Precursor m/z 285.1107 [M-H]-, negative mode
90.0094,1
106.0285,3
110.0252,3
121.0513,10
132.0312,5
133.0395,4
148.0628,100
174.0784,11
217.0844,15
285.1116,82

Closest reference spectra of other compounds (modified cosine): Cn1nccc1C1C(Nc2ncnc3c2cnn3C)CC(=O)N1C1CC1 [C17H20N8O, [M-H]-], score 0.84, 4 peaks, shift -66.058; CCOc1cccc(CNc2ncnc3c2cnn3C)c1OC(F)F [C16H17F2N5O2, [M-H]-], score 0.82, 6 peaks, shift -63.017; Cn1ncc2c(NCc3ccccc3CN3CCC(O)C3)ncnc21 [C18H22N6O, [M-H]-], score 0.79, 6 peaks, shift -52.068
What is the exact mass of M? 286.1178
Q: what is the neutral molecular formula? C13H14N6O2
Q: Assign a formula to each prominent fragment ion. 217.0844 C9H9N6O-, 174.0784 C8H8N5-, 148.0628 C6H6N5-, 132.0312 C5H2N5-, 121.0513 C5H5N4-
Suggested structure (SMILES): Cn1ncc2c(NCCNC(=O)c3ccco3)ncnc21
Instrument: Bruker timsTOF Pro 2
CE: stepped 20/40/60 eV
CCS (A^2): 166.9
